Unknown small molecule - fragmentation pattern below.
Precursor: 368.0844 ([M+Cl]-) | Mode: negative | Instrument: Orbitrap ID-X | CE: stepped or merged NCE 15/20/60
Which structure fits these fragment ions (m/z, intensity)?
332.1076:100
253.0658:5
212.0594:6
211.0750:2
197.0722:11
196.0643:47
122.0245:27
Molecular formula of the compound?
C16H19N3O3S
What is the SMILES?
CC(C)(C)NS(=O)(=O)c1ccc(NC(=O)c2ccncc2)cc1
